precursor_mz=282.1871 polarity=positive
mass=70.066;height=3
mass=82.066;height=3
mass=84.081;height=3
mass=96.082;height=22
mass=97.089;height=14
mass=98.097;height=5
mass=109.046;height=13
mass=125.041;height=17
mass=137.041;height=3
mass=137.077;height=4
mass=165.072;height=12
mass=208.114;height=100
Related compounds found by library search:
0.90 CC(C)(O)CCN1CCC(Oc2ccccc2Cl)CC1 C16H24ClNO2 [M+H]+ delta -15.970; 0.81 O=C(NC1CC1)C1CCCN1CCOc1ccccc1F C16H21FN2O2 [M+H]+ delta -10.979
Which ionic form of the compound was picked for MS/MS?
[M+H]+
Q: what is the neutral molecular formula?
C16H24FNO2
From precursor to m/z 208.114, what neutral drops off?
C4H10O
Identify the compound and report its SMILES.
CC(C)(O)CCN1CCC(Oc2cccc(F)c2)CC1
Instrument:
Bruker timsTOF Pro 2
Which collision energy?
40 eV
Collision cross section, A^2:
169.7
